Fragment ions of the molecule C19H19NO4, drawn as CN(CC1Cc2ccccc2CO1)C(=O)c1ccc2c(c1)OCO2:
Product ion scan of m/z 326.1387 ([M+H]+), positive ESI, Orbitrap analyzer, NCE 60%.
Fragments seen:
mz: [65.0383, 121.0281, 139.0387, 149.0230]
intensity: [0.056, 0.112, 0.038, 1.000]
ann: ["C5H5+", "C7H5O2+", null, "C8H5O3+"]
